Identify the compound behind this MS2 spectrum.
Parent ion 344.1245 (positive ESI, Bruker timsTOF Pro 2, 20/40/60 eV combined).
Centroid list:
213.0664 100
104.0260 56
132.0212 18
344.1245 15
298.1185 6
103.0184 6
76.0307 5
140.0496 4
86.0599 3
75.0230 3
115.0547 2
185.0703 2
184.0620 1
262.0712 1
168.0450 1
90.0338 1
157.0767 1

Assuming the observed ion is [M+H]+, M is 344.1245 - 1.0073 = 343.1172 Da.
Formula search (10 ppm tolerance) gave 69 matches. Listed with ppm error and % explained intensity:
C10H17N9O3S -0.8 ppm, 99%
C17H17N3O5 +1.2 ppm, 100%
C11H18N7O4P +4.2 ppm, 99%
Rather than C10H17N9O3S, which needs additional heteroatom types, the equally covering C17H17N3O5 is selected (+1.2 ppm, RDBE 11).
Sub-formulas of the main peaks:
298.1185 C16H16N3O3+, loss of formic acid (or H2O + CO) (CH2O2)
213.0664 C12H9N2O2+, loss of C5H9NO3
140.0496 C10H6N+, loss of C7H12N2O5
103.0184 C7H3O+, loss of C10H15N3O4
76.0307 C6H4+, loss of C11H14N3O5
Parts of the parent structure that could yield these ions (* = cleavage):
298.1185 *C1CN(C(=O)c2ccc(-c3nc(C4CC4)no3)cc2)CCO1
213.0664 *C(=O)c1ccc(-c2nc(C3CC3)no2)cc1
103.0184 *C(=O)c1ccc(*)cc1
76.0307 *c1ccc(*)cc1
The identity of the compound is O=C(O)C1CN(C(=O)c2ccc(-c3nc(C4CC4)no3)cc2)CCO1, formula C17H17N3O5.
